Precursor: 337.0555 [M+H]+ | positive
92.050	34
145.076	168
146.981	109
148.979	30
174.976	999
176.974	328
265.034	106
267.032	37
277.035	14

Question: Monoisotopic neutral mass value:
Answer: 336.0477
Question: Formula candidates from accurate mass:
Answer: C10H19Cl2FN2O3S (+1.4 ppm), C16H11ClF2N2O2 (+1.5 ppm), C20H8N4S (+3.7 ppm), C10H6F2N10S (+4.9 ppm); 112 CHNOPSFCl formulas within 10 ppm
Question: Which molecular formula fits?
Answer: C16H11ClF2N2O2
Question: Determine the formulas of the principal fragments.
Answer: 265.034 C13H8ClF2N2+; 174.976 C7H2ClF2O+; 146.981 C6H2ClF2+; 145.076 C9H9N2+; 92.050 C6H6N+
Question: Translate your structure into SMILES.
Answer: N1C(=O)CCN(C(=O)c2ccc(F)c(Cl)c2F)c2ccccc21
Question: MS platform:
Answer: Bruker timsTOF Pro 2
Question: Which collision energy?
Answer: 40 eV
Question: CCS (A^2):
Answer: 169.6
